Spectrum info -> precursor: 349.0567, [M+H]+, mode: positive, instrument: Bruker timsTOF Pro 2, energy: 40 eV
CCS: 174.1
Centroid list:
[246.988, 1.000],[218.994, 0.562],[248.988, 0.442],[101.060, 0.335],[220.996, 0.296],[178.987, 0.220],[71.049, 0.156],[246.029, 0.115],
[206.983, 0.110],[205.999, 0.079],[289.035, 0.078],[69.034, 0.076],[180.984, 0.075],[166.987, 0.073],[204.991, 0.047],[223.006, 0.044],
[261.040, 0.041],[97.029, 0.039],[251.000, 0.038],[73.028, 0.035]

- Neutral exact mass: 348.0489
- Main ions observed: 246.988 C9H3ClF3N2O+; 218.994 C8H3ClF3N2+; 178.987 C7H3ClF3+; 101.060 C5H9O2+; 71.049 C4H7O+
- To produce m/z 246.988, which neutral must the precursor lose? C5H10O2
- Which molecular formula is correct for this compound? C14H12ClF3N2O3
- Top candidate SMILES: COC1(c2nnc(-c3ccc(C(F)(F)F)cc3Cl)o2)CCOC1
